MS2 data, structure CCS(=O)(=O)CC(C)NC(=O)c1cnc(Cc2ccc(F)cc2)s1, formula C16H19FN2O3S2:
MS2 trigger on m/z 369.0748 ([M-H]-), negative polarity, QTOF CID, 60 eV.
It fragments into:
192.0270	4
134.0452	3
134.0401	9
93.0019	67
78.9863	89
63.9632	100
CCS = 190.0
